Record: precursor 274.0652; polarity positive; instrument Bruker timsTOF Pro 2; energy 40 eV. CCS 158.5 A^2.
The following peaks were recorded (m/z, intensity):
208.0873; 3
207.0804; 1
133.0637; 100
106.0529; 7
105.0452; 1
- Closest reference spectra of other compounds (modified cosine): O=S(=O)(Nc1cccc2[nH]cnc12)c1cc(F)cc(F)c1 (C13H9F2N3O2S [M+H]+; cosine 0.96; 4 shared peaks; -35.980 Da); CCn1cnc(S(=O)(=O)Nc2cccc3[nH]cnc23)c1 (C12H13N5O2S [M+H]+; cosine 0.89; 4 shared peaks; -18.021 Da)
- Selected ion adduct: [M+H]+
- Enter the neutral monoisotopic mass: 273.0572
- Candidate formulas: C21H7N (+0.3 ppm), C13H11N3O2S (+2.7 ppm), C11H16NO3PS (-3.4 ppm), C18H8FNO (-3.9 ppm), C10H15N3O2S2 (-9.7 ppm); 34 CHNOPSFCl formulas within 10 ppm
- Best-fit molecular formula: C13H11N3O2S
- Molecular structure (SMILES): O=S(=O)(Nc1cccc2[nH]cnc12)c1ccccc1
